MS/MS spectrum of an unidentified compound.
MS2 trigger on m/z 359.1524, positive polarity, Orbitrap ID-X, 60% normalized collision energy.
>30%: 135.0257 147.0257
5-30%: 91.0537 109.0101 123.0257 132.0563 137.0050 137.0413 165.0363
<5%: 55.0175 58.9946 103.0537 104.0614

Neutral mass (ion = [M+H]+): 359.1524 - 1.0073 = 358.1451 Da.
Accurate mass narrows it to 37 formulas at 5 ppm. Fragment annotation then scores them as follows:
C17H26O6S +0.3 ppm, 100%
C11H19FN10OS +0.9 ppm, 100%
C13H23ClN8S -1.0 ppm, 92%
C18H22N4O2S -3.4 ppm, 100%
C18H27FO2S2 +4.1 ppm, 100%
C17H26O6S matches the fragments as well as C18H22N4O2S; still, the formula is C18H22N4O2S (-3.4 ppm, RDBE 10).
The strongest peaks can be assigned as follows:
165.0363 C9H9OS+, loss of C9H14N4O
147.0257 C9H7S+, loss of C9H16N4O2
137.0413 C8H9S+, loss of C10H14N4O2
137.0050 C7H5OS+, loss of C11H18N4O
135.0257 C8H7S+, loss of C10H16N4O2
123.0257 C7H7S+, loss of C11H16N4O2
109.0101 C6H5S+, loss of C12H18N4O2
Substructures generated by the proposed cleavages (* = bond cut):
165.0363 *C(=O)c1ccccc1SCC
137.0413 *c1ccccc1SCC
137.0050 *Sc1ccccc1C(*)=O
135.0257 *c1ccccc1SCC
All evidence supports C18H22N4O2S with the connectivity CCSc1ccccc1C(=O)N1CCC(n2cc(NC(C)=O)cn2)C1.
